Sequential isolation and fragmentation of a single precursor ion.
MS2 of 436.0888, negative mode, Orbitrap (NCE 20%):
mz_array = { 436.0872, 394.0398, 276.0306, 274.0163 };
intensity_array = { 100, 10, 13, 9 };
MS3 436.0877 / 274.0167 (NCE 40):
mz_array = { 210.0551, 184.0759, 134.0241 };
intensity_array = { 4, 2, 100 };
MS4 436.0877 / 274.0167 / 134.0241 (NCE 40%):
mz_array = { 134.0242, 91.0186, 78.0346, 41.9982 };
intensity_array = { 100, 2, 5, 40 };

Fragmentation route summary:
C20H22NO6S2-, minus C7H14O2S gives C13H8NO4S-, minus C6H4O2S gives C7H4NO2-
Ion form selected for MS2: [M-H]-
From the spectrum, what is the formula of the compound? C20H23NO6S2
SMILES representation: CC(C)Oc1ccccc1NC(=O)c1ccc(S(=O)(=O)C2CCS(=O)(=O)C2)cc1
